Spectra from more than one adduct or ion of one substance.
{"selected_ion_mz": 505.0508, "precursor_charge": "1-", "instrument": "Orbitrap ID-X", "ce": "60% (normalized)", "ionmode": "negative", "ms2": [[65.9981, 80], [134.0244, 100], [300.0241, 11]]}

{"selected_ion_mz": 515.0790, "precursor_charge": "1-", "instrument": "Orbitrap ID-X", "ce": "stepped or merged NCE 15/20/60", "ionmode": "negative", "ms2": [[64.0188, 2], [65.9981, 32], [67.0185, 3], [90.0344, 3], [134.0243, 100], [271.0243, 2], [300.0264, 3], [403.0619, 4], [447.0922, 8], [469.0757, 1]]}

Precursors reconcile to 470.0814 from 505.0508 as [M+Cl]-, 470.0808 from 515.0790 as [M+HCOO]-.
{"formula": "C20H12F6N4O3", "fragments": "from the [M+Cl]- precursor, 134.0244 C7H4NO2-, 65.9981 C3NO-", "smiles": "O=C(Nc1cnn(Cc2ccc(C(F)(F)F)cc2C(F)(F)F)c1)c1cc(-c2ccco2)on1", "name": "Ceapin-A7"}
